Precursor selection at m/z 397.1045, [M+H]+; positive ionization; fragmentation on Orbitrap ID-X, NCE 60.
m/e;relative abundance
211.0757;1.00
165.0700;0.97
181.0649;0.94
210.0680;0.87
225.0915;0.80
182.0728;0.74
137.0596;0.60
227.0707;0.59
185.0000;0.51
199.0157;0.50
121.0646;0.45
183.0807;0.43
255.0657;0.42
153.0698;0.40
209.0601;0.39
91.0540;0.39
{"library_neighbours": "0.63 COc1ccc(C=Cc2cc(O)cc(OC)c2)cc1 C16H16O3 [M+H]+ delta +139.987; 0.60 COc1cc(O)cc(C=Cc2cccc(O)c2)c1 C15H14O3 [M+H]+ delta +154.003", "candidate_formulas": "C18H21O8P (-0.5 ppm), C18H19ClF2N4S (-3.7 ppm), C9H20F3N6O4PS (+4.0 ppm), C17H20N2O7S (-4.8 ppm); 99 CHNOPSFCl formulas within 5 ppm", "formula": "C18H21O8P", "precursor_ion": "C18H22O8P+", "fragments": "199.0157 C8H8O4P+; 185.0000 C7H6O4P+; 137.0596 C8H9O2+; 121.0646 C8H9O+; 91.0540 C7H7+", "rdbe": "9", "class": "Phenylpropanoids and polyketides > Stilbenes", "smiles": "COc1ccc(C=Cc2cc(OC)c(OC)c(OC)c2)cc1OP(=O)(O)O", "name": "Fosbretabulin"}
